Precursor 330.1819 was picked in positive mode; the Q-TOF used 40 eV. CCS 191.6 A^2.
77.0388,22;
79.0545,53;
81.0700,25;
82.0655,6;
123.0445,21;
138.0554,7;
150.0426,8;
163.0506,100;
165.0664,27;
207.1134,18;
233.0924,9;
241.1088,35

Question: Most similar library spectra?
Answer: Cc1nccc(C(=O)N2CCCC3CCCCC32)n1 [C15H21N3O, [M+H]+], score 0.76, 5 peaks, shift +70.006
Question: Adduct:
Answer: [M+H]+
Question: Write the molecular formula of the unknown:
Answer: C18H23N3O3
Question: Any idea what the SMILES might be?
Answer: CCCOc1ccc(-c2noc(C3CC(N)C4CC34)n2)cc1OC
